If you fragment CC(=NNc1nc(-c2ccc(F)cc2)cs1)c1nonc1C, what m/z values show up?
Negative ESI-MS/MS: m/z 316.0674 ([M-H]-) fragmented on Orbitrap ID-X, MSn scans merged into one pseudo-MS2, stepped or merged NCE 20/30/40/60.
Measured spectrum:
mass|RelativeIntensity (%)
316.065|13
275.039|40
259.044|26
245.042|7
232.034|5
192.015|100
191.008|23
178.012|5
175.997|6
151.002|26
70.983|39
57.975|7
56.980|9
41.998|24
